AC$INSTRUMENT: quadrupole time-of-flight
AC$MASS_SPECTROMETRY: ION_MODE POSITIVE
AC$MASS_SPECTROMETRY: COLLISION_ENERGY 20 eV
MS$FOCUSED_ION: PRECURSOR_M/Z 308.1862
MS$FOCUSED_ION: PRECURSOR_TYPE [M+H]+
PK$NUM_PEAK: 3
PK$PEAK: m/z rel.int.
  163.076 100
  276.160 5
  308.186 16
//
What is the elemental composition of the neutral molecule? C17H25NO4
Moieties: amide; methoxy; benzene ring; pyrrolidine
Please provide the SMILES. C(OC)C1CC(OC)CN1C(=O)c1cc(C)c(OC)c(C)c1
